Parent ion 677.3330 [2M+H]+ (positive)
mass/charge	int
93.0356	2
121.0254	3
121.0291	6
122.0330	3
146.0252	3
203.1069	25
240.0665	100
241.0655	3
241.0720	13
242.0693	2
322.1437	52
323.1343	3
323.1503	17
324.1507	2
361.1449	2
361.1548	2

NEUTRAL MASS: 338.1630
FORMULA: C20H22N2O3
SMILES: NC(=O)c1ccccc1NC(=O)c1cccc(OC2CCCCC2)c1
INSTRUMENT: Bruker timsTOF Pro 2
COLLISION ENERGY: 60 eV
